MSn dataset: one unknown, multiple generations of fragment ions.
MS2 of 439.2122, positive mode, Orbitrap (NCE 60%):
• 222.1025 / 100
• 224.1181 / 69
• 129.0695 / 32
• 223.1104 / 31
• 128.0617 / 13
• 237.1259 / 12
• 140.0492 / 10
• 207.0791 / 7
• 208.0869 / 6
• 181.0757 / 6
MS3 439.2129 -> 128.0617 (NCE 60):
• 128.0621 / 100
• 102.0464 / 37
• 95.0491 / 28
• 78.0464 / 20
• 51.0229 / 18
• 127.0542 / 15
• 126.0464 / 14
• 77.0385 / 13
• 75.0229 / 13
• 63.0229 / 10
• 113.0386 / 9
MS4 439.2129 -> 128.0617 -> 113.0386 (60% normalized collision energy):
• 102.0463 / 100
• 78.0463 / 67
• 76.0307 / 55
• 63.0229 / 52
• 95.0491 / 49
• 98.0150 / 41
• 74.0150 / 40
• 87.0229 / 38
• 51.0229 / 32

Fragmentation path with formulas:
C27H27N4O2+ -(C17H19N4O2)-> C10H8+ -(CH3)-> C9H5+
{"adduct": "[M+H]+", "formula": "C27H26N4O2", "smiles": "Cc1nn(C)c2nc(-c3ccccc3)cc(C(=O)N3CCOC4(CCc5ccccc54)C3)c12"}
